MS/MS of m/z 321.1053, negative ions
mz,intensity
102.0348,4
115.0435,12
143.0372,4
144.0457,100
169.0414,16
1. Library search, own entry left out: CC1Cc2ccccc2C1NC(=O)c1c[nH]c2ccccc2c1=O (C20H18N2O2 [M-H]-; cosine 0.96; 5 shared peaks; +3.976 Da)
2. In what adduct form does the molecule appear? [M-H]-
3. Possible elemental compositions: C10H18N4O8 (+0.4 ppm), C19H15FN2O2 (+2.5 ppm), C11H14N8O4 (-3.8 ppm), C17H23O2PS (-9.5 ppm); 60 CHNOPSFCl formulas within 10 ppm
4. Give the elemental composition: C19H15FN2O2
5. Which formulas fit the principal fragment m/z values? 144.0457 C9H6NO-, 143.0372 C9H5NO-, 102.0348 C7H4N-
6. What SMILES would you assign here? O=C(NC1CCc2ccc(F)cc21)c1c[nH]c2ccccc2c1=O
7. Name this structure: N-(6-fluoro-2,3-dihydro-1H-inden-1-yl)-4-oxo-1,4-dihydroquinoline-3-carboxamide
8. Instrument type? Bruker timsTOF Pro 2
9. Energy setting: 60 eV
10. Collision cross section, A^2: 178.1
